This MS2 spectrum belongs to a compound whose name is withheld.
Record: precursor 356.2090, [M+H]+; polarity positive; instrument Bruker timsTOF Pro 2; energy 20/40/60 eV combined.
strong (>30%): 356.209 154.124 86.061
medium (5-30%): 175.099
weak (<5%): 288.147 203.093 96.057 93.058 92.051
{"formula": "C19H25N5O2", "smiles": "O=C(Nc1ccn(Cc2ccncc2)n1)C1COCCN1C1CCCC1"}
